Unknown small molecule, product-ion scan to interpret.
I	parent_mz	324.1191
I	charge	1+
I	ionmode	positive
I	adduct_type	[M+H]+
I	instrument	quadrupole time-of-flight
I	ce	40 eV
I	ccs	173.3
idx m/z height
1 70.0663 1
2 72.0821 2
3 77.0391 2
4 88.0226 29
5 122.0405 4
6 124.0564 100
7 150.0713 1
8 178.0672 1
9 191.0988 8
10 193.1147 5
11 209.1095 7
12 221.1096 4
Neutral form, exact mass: 323.1104. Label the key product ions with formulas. 209.1095 C11H14FN2O+, 193.1147 C11H14FN2+, 191.0988 C11H12FN2+, 124.0564 C7H7FN+, 122.0405 C7H5FN+, 88.0226 C3H6NS+. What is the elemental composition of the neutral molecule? C15H18FN3O2S. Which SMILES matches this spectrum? CN(C(=O)C1CSCN1)C1CCN(c2ccccc2F)C1=O.
